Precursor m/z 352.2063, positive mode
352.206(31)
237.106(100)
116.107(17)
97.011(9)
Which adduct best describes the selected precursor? [M+H]+
Formulas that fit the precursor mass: C18H26F5N (+1.4 ppm), C16H34NO3PS (-1.9 ppm), C18H29N3O2S (+2.8 ppm), C10H25F4N7O2 (-4.4 ppm), C15H25N7O3 (-8.2 ppm); 31 CHNOPSFCl formulas within 10 ppm
State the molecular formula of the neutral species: C18H29N3O2S
Top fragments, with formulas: 237.106 C12H17N2OS+, 116.107 C6H14NO+, 97.011 C5H5S+
SMILES: COC1CCCN(C(=O)NCC2CCN(Cc3cccs3)CC2)C1
Common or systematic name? 3-methoxy-N-({1-[(thiophen-2-yl)methyl]piperidin-4-yl}methyl)piperidine-1-carboxamide
Instrument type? Bruker timsTOF Pro 2
Collision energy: 20 eV
